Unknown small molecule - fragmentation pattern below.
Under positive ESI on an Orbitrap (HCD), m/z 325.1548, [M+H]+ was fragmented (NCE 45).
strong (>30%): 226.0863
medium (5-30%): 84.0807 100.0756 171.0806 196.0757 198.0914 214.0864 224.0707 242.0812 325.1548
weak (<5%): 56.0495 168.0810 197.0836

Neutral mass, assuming [M+H]+: 325.1548 - 1.0073 = 324.1475 Da.
Got 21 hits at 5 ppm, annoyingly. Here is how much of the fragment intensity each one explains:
C10H22FN6O3P +0.1 ppm, 99%
C19H20N2O3 +0.4 ppm, 100%
C9H18F2N8O3 +1.6 ppm, 99%
Going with C19H20N2O3 here - most fragments fit it, +0.4 ppm off, RDBE 11.
The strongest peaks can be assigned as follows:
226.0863 C14H12NO2+, loss of C5H9NO
224.0707 C14H10NO2+, loss of C5H11NO
198.0914 C13H12NO+, loss of C6H9NO2
197.0836 C13H11NO+, loss of C6H10NO2
196.0757 C13H10NO+, loss of C6H11NO2
100.0756 C5H10NO+, loss of C14H11NO2
84.0807 C5H10N+, loss of C14H11NO3
Bond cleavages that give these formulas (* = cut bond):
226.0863 *C(=O)c1cncc(-c2ccc3c(c2)CCO3)c1
224.0707 *C(=O)c1cncc(-c2ccc3c(c2)CCO3)c1
198.0914 *c1cncc(-c2ccc3c(c2)CCO3)c1
197.0836 *c1cncc(-c2ccc3c(c2)CCO3)c1
The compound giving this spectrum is [(2R)-1-[5-(2,3-dihydro-1-benzofuran-5-yl)pyridine-3-carbonyl]pyrrolidin-2-yl]methanol, C19H20N2O3, SMILES O=C(c1cncc(-c2ccc3c(c2)CCO3)c1)N1CCCC1CO.
